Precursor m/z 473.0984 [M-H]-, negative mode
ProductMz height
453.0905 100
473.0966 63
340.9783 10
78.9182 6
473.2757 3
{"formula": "C22H24BrFN4O2", "rdbe": "12", "smiles": "COc1cc2c(Nc3ccc(Br)cc3F)ncnc2cc1OCC1CCN(C)CC1", "name": "Vandetanib", "instrument": "Orbitrap ID-X", "collision_energy": "20% (normalized)"}
